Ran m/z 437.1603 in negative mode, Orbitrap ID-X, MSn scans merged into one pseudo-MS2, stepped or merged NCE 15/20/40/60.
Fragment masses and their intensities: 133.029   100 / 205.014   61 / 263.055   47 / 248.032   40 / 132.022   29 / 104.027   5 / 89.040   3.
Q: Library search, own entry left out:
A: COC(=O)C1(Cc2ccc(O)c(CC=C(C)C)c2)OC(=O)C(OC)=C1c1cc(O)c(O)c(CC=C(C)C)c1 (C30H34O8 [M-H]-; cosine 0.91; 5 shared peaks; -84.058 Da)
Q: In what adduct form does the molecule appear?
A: [M-H]-
Q: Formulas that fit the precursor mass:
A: C25H26O7 (-0.6 ppm), C18H35Cl2F2O3P (+1.6 ppm), C22H26F3N2O2P (-1.9 ppm); 107 CHNOPSFCl formulas within 5 ppm
Q: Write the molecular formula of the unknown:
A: C25H26O7
Q: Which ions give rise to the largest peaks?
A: 263.055 C13H11O6-, 248.032 C12H8O6-, 133.029 C8H5O2-
Q: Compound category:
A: Lipids and lipid-like molecules > Fatty Acyls > Fatty acid esters
Q: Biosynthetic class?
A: Shikimates and Phenylpropanoids > Lignans > Neolignans
Q: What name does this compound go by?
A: 2-O-methylbutyrolactone I
Q: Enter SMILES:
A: C1(=O)OC(Cc2ccc(O)c(CC=C(C)C)c2)(C(=O)OC)C(c2ccc(O)cc2)=C1OC
Q: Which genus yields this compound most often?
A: Aspergillus
